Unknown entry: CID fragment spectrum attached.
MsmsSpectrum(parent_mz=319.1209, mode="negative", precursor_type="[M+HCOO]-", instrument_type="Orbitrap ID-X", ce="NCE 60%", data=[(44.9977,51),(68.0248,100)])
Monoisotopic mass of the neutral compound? 274.1230
Proposed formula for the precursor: C15H16FN4O3-
Note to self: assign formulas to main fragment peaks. 68.0248 C2H2N3-
m/z 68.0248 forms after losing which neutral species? C13H14FNO3
Determine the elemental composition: C14H15FN4O
Functional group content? amide, benzene ring, aryl fluoride
Output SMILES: Cc1cc(C(=O)NC2CC(n3cncn3)C2)ccc1F
